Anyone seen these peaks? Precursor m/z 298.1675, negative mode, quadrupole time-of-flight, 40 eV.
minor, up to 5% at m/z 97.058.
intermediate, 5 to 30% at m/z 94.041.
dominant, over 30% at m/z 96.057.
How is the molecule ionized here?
[M-H]-
Which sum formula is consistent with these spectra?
C16H21N5O
What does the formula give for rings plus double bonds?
9
Proposed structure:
CN1CCC(NC(=O)Cc2cnnn2C)C1c1ccccc1
